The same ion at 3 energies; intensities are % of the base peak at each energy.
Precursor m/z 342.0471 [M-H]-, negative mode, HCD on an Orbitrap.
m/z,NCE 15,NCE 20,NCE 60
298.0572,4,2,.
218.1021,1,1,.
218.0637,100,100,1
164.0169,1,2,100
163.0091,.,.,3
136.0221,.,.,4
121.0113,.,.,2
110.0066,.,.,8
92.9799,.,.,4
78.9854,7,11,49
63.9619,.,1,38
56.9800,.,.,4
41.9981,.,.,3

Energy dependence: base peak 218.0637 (C12H12NOS-) at low CE -> 164.0169 (C8H6NOS-) at high CE.
Question: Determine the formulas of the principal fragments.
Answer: 218.0637 C12H12NOS-; 164.0169 C8H6NOS-; 78.9854 CH3O2S-; 63.9619 O2S-
Question: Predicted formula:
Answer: C14H17NO5S2
Question: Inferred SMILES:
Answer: CS(=O)(=O)c1ccc(CNC(=O)C2(C(=O)O)CC=CCC2)s1
